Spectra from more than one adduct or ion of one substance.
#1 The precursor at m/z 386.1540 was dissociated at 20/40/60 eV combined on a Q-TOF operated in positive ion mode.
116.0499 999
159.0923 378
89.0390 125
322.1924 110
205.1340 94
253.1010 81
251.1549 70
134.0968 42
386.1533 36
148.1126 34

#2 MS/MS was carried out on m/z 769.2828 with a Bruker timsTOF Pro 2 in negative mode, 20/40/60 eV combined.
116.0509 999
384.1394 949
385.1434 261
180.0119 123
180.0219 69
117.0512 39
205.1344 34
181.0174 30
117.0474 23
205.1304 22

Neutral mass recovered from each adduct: 385.1467 from 386.1540 as [M+H]+, 385.1450 from 769.2828 as [2M-H]-.
formula	C20H23N3O3S
fragments	from the [M+H]+ precursor, 205.1340 C12H17N2O+, 159.0923 C10H11N2+, 134.0968 C9H12N+, 116.0499 C8H6N+, 89.0390 C7H5+
smiles	Cc1cc(C)c(NC(=O)CN(C)S(=O)(=O)Cc2ccc(C#N)cc2)c(C)c1
